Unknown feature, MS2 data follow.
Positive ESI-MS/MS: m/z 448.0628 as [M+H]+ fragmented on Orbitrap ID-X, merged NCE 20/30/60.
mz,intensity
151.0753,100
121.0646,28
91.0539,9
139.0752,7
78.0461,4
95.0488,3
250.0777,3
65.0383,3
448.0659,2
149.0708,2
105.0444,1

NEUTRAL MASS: 447.0559
PRECURSOR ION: C19H18N3O6S2+
FRAGMENTS: 151.0753 C9H11O2+; 121.0646 C8H9O+; 91.0539 C7H7+
DIAGNOSTIC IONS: 121.0646 = methoxybenzyl; 91.0539 = benzyl/tropylium
FORMULA: C19H17N3O6S2
RDBE: 13
GROUPS: methoxy; aniline nitrogen; sulfonamide; benzene ring; thiazole
SMILES: COc1ccc(CN(c2nccs2)S(=O)(=O)c2ccc3[nH]c(=O)oc3c2)c(OC)c1
